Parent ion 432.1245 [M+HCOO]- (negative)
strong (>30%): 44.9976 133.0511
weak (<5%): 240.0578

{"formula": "C19H19ClFN5O", "rdbe": "12", "smiles": "O=C(NCc1ccc(F)c(Cl)c1)C1CCN(c2nnc3ccccn23)CC1", "name": "N-[(3-CHLORO-4-FLUOROPHENYL)METHYL]-1-{[1,2,4]TRIAZOLO[4,3-A]PYRIDIN-3-YL}PIPERIDINE-4-CARBOXAMIDE", "instrument": "Orbitrap ID-X", "collision_energy": "NCE 60"}
